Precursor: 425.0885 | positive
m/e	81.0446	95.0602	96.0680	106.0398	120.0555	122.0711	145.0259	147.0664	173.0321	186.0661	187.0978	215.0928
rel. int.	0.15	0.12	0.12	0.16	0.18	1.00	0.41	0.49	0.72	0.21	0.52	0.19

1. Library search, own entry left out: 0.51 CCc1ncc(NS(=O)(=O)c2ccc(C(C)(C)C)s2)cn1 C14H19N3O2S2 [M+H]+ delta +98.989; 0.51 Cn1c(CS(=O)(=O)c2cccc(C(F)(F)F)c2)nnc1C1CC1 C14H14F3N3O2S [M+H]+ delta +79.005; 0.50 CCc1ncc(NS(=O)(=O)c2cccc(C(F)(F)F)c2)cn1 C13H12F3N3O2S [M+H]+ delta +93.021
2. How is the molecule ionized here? [M+H]+
3. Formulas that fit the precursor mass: C18H15F3N4O3S (-1.1 ppm), C16H18F2O11 (-1.2 ppm), C11H18F6O10 (+1.9 ppm), C13H18F5N2O6P (-2.5 ppm), C13H10F6N8O2 (-4.4 ppm); 142 CHNOPSFCl formulas within 5 ppm
4. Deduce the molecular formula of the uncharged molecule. C18H15F3N4O3S
5. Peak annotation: 215.0928 C11H11N4O+, 187.0978 C10H11N4+, 186.0661 C10H8N3O+, 147.0664 C7H7N4+, 145.0259 C7H4F3+, 122.0711 C6H8N3+, 120.0555 C6H6N3+, 106.0398 C5H4N3+
6. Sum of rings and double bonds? 12
7. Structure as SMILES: O=S(=O)(NCCn1ccn2nc(-c3ccco3)cc12)c1ccc(C(F)(F)F)cc1
8. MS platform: Orbitrap ID-X
9. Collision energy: NCE 60
